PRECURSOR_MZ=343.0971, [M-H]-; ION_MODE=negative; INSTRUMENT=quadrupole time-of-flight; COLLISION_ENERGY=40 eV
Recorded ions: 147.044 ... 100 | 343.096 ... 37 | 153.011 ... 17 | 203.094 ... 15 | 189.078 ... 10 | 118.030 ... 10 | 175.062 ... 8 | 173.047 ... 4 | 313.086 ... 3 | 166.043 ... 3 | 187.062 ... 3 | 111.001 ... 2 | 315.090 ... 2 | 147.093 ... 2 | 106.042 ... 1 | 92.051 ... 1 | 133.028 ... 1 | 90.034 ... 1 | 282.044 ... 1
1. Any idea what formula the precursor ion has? C17H16ClN4O2-
2. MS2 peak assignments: 203.094 C10H11N4O-; 189.078 C9H9N4O-; 153.011 C8H6ClO-
3. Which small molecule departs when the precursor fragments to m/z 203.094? C7H5ClO
4. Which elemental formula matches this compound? C17H17ClN4O2
5. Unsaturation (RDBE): 11
6. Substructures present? tertiary amine; benzene ring; morpholine; pyrazole; pyrimidine; aryl chloride
7. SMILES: n1ccc2[nH]c(CN3CCOC(c4ccc(Cl)cc4)C3)cc(=O)n12
